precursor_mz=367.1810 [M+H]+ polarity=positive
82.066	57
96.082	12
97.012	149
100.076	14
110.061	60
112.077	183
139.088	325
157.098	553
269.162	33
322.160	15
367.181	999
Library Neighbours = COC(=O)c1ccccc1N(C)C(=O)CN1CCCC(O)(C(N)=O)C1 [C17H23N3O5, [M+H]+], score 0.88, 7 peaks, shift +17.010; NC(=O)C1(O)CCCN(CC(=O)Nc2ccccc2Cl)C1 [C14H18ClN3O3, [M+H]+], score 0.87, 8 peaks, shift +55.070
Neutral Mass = 366.1726
Candidate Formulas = C18H32Cl2O3 (+2.4 ppm), C17H26N4O3S (+3.2 ppm), C17H26F4N2S (-4.3 ppm), C14H30N4O3S2 (-6.0 ppm), C10H20F6N8 (+6.0 ppm); 61 CHNOPSFCl formulas within 10 ppm
Formula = C17H26N4O3S
Fragments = 269.162 C12H21N4O3+; 157.098 C7H13N2O2+; 139.088 C7H11N2O+; 112.077 C6H10NO+; 110.061 C6H8NO+; 97.012 C5H5S+; 82.066 C5H8N+
Rdbe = 7
Groups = amide; alcohol; tertiary amine; piperidine; piperazine; thiophene
Smiles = NC(=O)C1(O)CCCN(CC(=O)N2CCN(Cc3cccs3)CC2)C1
Instrument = Bruker timsTOF Pro 2
Collision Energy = 20/40/60 eV combined
Ccs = 195.1
